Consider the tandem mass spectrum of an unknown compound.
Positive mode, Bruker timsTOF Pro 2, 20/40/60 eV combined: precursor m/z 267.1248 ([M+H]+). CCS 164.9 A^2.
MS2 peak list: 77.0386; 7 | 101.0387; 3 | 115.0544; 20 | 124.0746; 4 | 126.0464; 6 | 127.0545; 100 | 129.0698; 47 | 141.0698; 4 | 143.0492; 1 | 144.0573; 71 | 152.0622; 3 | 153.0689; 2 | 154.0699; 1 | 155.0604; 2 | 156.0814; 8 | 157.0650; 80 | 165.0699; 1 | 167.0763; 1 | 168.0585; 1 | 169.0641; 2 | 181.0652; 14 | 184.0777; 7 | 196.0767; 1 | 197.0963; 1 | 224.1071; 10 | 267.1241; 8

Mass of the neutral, [M+H]+ basis: 267.1248 - 1.0073 = 266.1175 Da
We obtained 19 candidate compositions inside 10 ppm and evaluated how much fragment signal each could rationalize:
C12H15FN4O2 -1.4 ppm, 96%
C15H14N4O +2.9 ppm, 96%
C13H19N2O2P -3.3 ppm, 91%
Fragment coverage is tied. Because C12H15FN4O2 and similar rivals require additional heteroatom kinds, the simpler C15H14N4O is chosen (+2.9 ppm; RDBE 11).
Peak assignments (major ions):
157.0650 C11H9O+, loss of C4H6N4
141.0698 C11H9+, loss of C4H6N4O
129.0698 C10H9+, loss of C5H6N4O
127.0545 C10H7+, loss of C5H8N4O
126.0464 C10H6+, loss of C5H9N4O
115.0544 C9H7+, loss of C6H8N4O
77.0386 C6H5+, loss of C9H10N4O; phenyl
Substructure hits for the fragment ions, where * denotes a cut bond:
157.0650 *COc1ccc2ccccc2c1
129.0698 *c1ccc2ccccc2c1
127.0545 *c1ccc2ccccc2c1
126.0464 *c1ccc2ccccc2c1
The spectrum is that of 1-cyclopropyl-5-[(naphthalen-2-yloxy)methyl]-1H-1,2,3,4-tetrazole, C15H14N4O, SMILES c1ccc2cc(OCc3nnnn3C3CC3)ccc2c1.
